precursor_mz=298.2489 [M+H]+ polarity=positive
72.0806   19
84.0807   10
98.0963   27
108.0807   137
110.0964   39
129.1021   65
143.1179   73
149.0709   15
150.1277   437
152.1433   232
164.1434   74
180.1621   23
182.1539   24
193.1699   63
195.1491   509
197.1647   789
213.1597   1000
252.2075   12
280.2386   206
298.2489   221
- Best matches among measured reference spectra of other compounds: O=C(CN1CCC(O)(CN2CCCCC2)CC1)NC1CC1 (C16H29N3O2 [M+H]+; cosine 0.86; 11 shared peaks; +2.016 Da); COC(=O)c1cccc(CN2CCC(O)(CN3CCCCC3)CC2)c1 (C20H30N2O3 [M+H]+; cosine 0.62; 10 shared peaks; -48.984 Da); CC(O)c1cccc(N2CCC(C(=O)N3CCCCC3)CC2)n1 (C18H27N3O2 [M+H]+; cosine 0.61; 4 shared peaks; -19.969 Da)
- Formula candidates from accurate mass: C16H31N3O2 (0.0 ppm)
- Suggest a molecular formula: C16H31N3O2
- Which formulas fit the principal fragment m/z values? 213.1597 C11H21N2O2+; 197.1647 C11H21N2O+; 195.1491 C11H19N2O+
- So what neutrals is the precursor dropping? C5H11N (piperidine) to 213.1597
- Suggested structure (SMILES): CC(C)NC(=O)CN1CCC(O)(CN2CCCCC2)CC1
- Identify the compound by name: 2-{4-hydroxy-4-[(piperidin-1-yl)methyl]piperidin-1-yl}-N-(propan-2-yl)acetamide
- Instrument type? Orbitrap ID-X
- Which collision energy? NCE 30
